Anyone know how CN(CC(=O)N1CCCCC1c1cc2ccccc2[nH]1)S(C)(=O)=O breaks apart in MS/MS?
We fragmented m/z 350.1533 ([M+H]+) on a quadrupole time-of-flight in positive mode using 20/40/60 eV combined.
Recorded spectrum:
    pic 84.0819 / 20
    pic 122.0278 / 66
    pic 130.0665 / 9
    pic 143.0737 / 5
    pic 148.0439 / 3
    pic 156.0811 / 5
    pic 162.0591 / 11
    pic 168.0815 / 5
    pic 169.0893 / 5
    pic 182.0971 / 3
    pic 184.1128 / 55
    pic 205.1012 / 8
    pic 219.0804 / 10
    pic 233.0961 / 100
    pic 350.1540 / 12
CCS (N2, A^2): 176.1
